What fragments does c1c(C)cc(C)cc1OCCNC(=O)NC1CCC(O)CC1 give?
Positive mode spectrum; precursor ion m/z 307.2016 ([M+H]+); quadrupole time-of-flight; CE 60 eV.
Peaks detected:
[123.0809   70 "C8H11O+" / 108.0573   59 "C7H8O+" / 105.0704   20 "C8H9+" / 95.0860   26 "C7H11+" / 87.0554   100 "C3H7N2O+" / 81.0702   60 "C6H9+" / 79.0546   48 "C6H7+" / 77.0387   20 "C6H5+"]
